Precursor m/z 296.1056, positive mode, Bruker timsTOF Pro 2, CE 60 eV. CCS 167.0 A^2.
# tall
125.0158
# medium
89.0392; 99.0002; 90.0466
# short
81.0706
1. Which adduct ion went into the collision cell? [M+H]+
2. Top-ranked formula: C15H18ClNO3
3. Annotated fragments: 125.0158 C7H6Cl+; 90.0466 C7H6+; 89.0392 C7H5+
4. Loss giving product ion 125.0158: C8H13NO3
5. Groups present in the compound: carboxylic acid, amide, benzene ring, aryl chloride
6. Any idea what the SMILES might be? O=C(O)C1CCCC(C(=O)NCc2ccccc2Cl)C1
